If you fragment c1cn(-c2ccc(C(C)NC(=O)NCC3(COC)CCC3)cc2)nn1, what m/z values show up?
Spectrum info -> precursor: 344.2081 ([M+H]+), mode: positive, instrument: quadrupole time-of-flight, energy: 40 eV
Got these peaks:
Peak m/z,Rel. Int. (%),ion
79.0548,13,C6H7+
81.0703,55,C6H9+
98.0971,12,C6H12N+
103.0548,14,C8H7+
104.0625,100,C8H8+
117.0704,16,
144.0818,83,
215.0936,12,C11H11N4O+
